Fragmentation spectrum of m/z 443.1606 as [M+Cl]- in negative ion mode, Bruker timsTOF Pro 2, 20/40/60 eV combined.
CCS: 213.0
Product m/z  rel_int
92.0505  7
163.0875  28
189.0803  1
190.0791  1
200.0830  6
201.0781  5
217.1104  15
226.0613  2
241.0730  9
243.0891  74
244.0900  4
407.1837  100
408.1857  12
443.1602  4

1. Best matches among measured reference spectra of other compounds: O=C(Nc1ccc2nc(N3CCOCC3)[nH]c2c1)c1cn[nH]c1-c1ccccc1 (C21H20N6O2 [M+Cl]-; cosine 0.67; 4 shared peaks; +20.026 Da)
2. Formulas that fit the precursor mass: C21H24N6O3 (+0.5 ppm), C17H29FN2O8 (+1.0 ppm), C25H28O5 (-6.1 ppm), C13H31F2N4O6P (-9.1 ppm); 114 CHNOPSFCl formulas within 10 ppm
3. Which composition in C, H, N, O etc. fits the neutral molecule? C21H24N6O3
4. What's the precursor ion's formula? C21H24ClN6O3-
5. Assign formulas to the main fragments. 407.1837 C21H23N6O3-; 243.0891 C12H11N4O2-; 163.0875 C9H11N2O-
6. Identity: 6-(2-{[3-(ethylcarbamoyl)phenyl]carbamoyl}ethyl)-5,7-dimethylpyrazolo[1,5-a]pyrimidine-3-carboxamide
7. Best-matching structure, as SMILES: CCNC(=O)c1cccc(NC(=O)CCc2c(C)nc3c(C(N)=O)cnn3c2C)c1
